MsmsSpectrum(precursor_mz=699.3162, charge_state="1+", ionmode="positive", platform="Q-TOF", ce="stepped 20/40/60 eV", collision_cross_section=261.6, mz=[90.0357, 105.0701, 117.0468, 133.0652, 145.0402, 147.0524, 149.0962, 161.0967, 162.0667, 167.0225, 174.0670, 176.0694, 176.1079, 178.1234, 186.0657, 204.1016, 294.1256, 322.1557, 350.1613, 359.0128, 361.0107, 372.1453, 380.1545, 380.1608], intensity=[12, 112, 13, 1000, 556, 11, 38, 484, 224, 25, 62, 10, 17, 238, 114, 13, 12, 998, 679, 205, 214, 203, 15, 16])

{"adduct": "[2M+H]+", "formula": "C19H19N5O2", "smiles": "CCOc1ccc2c(c1)CN(C(=O)c1ccccc1-n1cnnn1)CC2"}
